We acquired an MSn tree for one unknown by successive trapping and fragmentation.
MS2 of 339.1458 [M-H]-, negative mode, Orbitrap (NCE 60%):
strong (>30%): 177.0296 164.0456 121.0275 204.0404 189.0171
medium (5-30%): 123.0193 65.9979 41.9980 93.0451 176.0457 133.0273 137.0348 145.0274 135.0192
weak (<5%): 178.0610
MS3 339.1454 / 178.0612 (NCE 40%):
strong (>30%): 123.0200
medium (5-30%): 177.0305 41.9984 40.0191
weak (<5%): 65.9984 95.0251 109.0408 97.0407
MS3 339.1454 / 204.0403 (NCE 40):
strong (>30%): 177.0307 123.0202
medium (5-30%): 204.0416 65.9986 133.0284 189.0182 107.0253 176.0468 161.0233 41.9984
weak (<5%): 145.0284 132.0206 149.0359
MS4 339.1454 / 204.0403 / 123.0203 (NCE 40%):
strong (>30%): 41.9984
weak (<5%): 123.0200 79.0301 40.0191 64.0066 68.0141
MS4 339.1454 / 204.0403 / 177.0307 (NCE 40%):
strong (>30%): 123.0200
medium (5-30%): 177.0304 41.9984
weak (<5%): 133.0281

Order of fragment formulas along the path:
C18H19N4O3-, minus C10H11NO gives C8H8N3O2-
C18H19N4O3-, minus C9H13N gives C9H6N3O3-, minus CHN gives C8H5N2O3-
FORMULA	C18H20N4O3
NAME	2-{3,6-DIMETHYL-4-OXO-4H,5H-[1,2]OXAZOLO[5,4-D]PYRIMIDIN-5-YL}-N-(2,4,6-TRIMETHYLPHENYL)ACETAMIDE
SMILES	Cc1cc(C)cc(C)c1NC(=O)Cn1c(C)nc2onc(C)c2c1=O
